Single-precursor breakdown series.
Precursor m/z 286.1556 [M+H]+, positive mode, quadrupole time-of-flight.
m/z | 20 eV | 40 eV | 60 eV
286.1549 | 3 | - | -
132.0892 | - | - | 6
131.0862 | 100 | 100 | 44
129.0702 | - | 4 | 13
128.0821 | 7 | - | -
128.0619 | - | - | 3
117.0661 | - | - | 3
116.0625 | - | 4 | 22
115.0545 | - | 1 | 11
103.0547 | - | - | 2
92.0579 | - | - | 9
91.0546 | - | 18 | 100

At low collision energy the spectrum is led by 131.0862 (C10H11+); at high energy, 91.0546 (C7H7+) takes over.
1. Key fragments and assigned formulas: 131.0862 C10H11+; 129.0702 C10H9+; 116.0625 C9H8+; 115.0545 C9H7+; 91.0546 C7H7+
2. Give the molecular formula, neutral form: C16H19N3O2
3. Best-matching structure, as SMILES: Cc1noc(C(C)NC(=O)C2CCCc3ccccc32)n1
4. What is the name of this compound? N-[1-(3-methyl-1,2,4-oxadiazol-5-yl)ethyl]-1,2,3,4-tetrahydronaphthalene-1-carboxamide
